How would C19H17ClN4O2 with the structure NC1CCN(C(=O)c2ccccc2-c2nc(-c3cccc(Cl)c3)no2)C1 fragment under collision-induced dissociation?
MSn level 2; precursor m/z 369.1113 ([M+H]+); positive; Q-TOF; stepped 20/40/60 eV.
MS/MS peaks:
small peaks, 0-5% at m/z 75.024 [C6H3+], 104.027, 171.056, 192.069 [C13H8N2+], 217.098.
mid-size peaks, 5-30% at m/z 102.035 [C7H4N+], 111.001 [C6H4Cl+], 130.031 [C8H4NO+].
big peaks, 30-100% at m/z 283.028 [C15H8ClN2O2+], 369.112 [C19H18ClN4O2+].
CCS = 183.5
